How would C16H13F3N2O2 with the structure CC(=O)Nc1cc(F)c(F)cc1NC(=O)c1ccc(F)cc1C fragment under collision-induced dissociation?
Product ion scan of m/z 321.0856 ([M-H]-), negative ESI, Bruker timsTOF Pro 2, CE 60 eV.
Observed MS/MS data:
261.0659=1.000(C16H9N2O2-) 260.0571=0.112(C14H7F3N2-) 259.0496=0.086(C14H6F3N2-) 241.0584=0.091(C14H7F2N2-) 169.0222=0.835(C7H3F2N2O-) 149.0157=0.088(C7H2FN2O-) 143.0425=0.095(C6H5F2N2-) 129.0092=0.176 109.0463=0.105(C7H6F-) 106.0101=0.091(C6HFN-) 101.0145=0.080 74.0038=0.153.
CCS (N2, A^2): 168.9
